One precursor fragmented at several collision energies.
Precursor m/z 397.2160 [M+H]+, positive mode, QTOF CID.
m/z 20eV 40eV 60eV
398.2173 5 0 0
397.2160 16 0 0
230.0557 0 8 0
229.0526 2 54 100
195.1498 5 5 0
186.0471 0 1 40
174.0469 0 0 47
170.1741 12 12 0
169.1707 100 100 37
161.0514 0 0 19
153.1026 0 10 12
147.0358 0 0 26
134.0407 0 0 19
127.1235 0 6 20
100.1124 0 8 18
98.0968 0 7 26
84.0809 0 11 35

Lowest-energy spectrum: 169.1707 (C10H21N2+) on top. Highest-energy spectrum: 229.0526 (C11H6FN4O+) on top.
fragments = 229.0526 C11H6FN4O+; 186.0471 C10H5FN3+; 174.0469 C9H5FN3+; 169.1707 C10H21N2+; 161.0514 C9H6FN2+; 153.1026 C8H13N2O+; 127.1235 C7H15N2+; 100.1124 C6H14N+
formula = C21H25FN6O
smiles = CC1CN(C(=O)Nc2ccn(-c3cccc(F)c3C#N)n2)CCN(C2CCC2)C1
